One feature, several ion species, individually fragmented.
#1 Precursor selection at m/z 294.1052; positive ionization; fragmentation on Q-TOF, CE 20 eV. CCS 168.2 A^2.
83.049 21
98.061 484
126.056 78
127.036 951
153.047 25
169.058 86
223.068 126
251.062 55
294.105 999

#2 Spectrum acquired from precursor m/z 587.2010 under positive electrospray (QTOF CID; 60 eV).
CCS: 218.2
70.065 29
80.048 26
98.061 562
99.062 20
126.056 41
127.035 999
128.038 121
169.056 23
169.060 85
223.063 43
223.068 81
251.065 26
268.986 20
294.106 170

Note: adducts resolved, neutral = 293.0979 from 294.1052 as [M+H]+; 293.0969 from 587.2010 as [2M+H]+.
Formula	C14H13F2N3O2
Fragments	from the [M+H]+ precursor, 251.062 C12H9F2N2O2+, 223.068 C11H9F2N2O+, 169.058 C8H7F2N2+, 127.036 C7H5F2+, 98.061 C5H8NO+
Smiles	CN1CC(c2nc(Cc3ccc(F)cc3F)no2)CC1=O
